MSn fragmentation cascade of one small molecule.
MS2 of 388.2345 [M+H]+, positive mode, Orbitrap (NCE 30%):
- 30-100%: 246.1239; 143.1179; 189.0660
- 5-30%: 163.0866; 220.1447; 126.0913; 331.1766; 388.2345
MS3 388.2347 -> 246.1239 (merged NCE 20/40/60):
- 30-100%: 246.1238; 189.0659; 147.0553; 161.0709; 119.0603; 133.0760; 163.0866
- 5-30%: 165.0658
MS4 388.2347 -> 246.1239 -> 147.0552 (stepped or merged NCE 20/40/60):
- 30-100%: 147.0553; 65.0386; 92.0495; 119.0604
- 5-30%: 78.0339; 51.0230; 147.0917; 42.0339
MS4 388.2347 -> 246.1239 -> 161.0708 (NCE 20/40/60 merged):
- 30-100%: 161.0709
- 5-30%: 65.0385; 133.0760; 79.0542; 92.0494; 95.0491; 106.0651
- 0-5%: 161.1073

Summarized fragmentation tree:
C20H30N5O3+ -(C7H14N2O)-> C13H16N3O2+ -(C5H9NO)-> C8H7N2O+
C20H30N5O3+ -(C7H14N2O)-> C13H16N3O2+ -(C4H7NO)-> C9H9N2O+
- Which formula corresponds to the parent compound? C20H29N5O3
- Can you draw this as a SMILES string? n1cc(C2C(C(=O)N3CCCC(CC(N)=O)C3)CCC(=O)N2C2CC2)n(C)c1
